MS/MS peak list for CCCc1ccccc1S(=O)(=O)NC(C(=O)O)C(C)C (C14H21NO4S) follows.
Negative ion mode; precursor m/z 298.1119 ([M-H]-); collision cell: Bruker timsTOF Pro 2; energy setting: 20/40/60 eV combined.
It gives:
intense (>30%): 183.049 298.112 198.060
moderate (5-30%): 91.056
faint (<5%): 78.974
CCS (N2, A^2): 167.8
